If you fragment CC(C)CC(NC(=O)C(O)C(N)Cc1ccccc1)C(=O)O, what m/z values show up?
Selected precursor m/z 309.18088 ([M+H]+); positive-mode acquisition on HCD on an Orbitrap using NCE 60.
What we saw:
s (> 30 %) at m/z 120.08067 [C8H10N+].
m (5–30 %) at m/z 103.05410 [C8H7+], 91.05408 [C7H7+], 86.09624 [C5H12N+].
w (≤ 5 %) at m/z 133.06474 [C9H9O+], 115.05414 [C9H7+], 105.06974 [C8H9+], 93.06970 [C7H9+].
